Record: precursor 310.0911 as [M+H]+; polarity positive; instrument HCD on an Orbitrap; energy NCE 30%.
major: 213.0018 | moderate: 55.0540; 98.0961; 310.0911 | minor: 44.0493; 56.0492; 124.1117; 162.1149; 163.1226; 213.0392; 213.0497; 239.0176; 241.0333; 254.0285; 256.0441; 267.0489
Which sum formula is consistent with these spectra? C14H20BrN3
Proposed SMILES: Cc1nc(N2CCN(CC3CC3)CC2)ccc1Br
